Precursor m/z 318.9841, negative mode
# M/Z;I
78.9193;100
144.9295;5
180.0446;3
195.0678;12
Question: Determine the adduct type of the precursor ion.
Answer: [M-H]-
Question: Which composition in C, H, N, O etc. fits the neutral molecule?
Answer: C12H9BrN4O2
Question: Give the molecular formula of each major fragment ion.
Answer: 195.0678 C11H7N4-, 144.9295 C4H2BrO-, 78.9193 Br-
Question: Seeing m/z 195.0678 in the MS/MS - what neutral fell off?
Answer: CHBrO2
Question: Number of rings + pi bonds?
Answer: 10
Question: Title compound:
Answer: 2-bromo-N-{1-methyl-1H,2H,4H-pyrazolo[3,4-b]pyridin-4-ylidene}furan-3-carboxamide
Question: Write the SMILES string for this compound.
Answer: Cn1[nH]cc2c(=NC(=O)c3ccoc3Br)ccnc1-2
Question: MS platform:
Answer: Bruker timsTOF Pro 2
Question: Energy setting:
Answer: 40 eV
Question: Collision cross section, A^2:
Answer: 160.1
